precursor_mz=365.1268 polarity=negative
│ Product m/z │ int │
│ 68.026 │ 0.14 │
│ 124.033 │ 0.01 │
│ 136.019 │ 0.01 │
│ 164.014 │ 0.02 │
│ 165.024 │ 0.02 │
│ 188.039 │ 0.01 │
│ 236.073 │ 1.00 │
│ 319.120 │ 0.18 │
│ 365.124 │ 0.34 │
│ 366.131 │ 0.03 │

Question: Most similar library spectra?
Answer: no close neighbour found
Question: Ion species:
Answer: [M+HCOO]-
Question: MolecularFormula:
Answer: C15H17FN4O3
Question: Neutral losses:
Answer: CH2O2 (formic acid from the adduct) to 319.120
Question: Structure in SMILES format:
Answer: COc1cc(C(=O)N2CCC(O)(Cn3ccnn3)C2)ccc1F
Question: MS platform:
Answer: Bruker timsTOF Pro 2
Question: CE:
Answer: 20/40/60 eV combined
Question: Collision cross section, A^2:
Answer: 179.8
